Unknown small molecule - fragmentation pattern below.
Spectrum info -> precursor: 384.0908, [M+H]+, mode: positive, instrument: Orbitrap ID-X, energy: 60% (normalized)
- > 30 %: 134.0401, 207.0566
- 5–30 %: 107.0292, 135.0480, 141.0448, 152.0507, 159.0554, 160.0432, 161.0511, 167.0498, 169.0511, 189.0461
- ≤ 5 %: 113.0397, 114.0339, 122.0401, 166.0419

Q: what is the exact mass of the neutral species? 383.0837
Note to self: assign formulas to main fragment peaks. 189.0461 C10H6FN2O+; 161.0511 C9H6FN2+; 160.0432 C9H5FN2+; 141.0448 C9H5N2+; 114.0339 C8H4N+
Chemical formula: C20H15ClFN3O2
Key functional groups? amide; benzene ring; aryl fluoride; aryl chloride
In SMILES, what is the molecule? O=C(c1nn(-c2ccc(F)cc2)ccc1=O)N1CCCc2cc(Cl)ccc21
